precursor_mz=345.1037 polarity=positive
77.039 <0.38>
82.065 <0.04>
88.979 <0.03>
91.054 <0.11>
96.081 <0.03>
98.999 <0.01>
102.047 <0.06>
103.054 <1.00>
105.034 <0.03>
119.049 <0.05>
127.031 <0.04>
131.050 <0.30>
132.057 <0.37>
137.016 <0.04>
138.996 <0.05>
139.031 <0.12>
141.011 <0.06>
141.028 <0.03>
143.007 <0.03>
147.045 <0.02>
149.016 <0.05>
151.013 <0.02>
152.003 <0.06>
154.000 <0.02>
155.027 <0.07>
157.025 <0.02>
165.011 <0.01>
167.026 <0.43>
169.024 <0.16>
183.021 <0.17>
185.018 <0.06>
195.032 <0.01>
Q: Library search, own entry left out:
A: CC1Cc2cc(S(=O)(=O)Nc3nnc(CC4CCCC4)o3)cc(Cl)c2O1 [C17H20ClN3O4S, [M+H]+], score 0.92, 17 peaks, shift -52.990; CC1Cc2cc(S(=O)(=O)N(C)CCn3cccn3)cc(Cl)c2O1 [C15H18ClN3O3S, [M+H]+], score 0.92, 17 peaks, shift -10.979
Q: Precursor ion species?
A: [M+H]+
Q: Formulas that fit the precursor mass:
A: C15H21ClN2O3S (+0.8 ppm), C13H23ClF2N2S2 (+1.4 ppm), C18H14F2N2O3 (-2.4 ppm); 94 CHNOPSFCl formulas within 10 ppm
Q: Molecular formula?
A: C15H21ClN2O3S
Q: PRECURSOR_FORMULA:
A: C15H22ClN2O3S+
Q: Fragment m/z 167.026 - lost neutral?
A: C6H14N2O2S
Q: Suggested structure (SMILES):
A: CC1Cc2cc(S(=O)(=O)N3CCC(N)CC3C)cc(Cl)c2O1
Q: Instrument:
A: Bruker timsTOF Pro 2
Q: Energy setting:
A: 60 eV
Q: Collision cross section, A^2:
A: 184.0
